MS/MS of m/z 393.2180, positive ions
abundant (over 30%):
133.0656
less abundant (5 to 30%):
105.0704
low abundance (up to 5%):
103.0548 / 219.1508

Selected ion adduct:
[M+H]+
Assigned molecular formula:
C24H28N2O3
2D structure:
CCc1ccc(C(=O)N2CCN(C(=O)CC3CCOc4ccccc43)CC2)cc1
Name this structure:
2-(3,4-dihydro-2H-1-benzopyran-4-yl)-1-[4-(4-ethylbenzoyl)piperazin-1-yl]ethan-1-one
Which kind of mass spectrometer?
Bruker timsTOF Pro 2
Which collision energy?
40 eV
CCS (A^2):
196.8
